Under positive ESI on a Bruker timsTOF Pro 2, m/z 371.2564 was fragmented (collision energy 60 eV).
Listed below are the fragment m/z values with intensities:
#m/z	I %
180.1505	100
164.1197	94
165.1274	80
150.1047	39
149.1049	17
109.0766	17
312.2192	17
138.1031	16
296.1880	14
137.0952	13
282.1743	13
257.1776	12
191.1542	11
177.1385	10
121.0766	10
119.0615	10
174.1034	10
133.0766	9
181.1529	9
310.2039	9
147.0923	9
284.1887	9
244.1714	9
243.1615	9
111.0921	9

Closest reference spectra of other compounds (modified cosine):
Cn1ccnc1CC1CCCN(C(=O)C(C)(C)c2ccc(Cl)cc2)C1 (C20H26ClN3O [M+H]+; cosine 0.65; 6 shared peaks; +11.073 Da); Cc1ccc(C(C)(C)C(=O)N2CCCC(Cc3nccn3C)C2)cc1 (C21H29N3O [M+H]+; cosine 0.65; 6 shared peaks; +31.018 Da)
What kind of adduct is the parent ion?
[M+H]+
Monoisotopic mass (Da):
370.2481
Composition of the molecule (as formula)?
C20H30N6O
Hydrogen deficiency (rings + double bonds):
9
Output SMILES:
CCn1cc(C2NC(=O)CCC2Nc2cc(C(C)C)nc(C(C)C)n2)cn1
